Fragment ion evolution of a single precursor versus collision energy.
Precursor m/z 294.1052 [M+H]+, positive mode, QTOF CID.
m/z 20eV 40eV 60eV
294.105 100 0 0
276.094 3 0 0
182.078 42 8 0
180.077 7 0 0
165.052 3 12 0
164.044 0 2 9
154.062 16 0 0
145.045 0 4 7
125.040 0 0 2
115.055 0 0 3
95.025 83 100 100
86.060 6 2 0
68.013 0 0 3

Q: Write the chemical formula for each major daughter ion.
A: 182.078 C10H10F2N+; 165.052 C10H7F2+; 154.062 C6H8N3O2+
Q: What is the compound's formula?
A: C14H13F2N3O2
Q: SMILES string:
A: O=C(c1cn[nH]c1)N1CC(O)CC1c1ccc(F)c(F)c1
Q: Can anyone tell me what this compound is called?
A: 5-(3,4-difluorophenyl)-1-(1H-pyrazole-4-carbonyl)pyrrolidin-3-ol
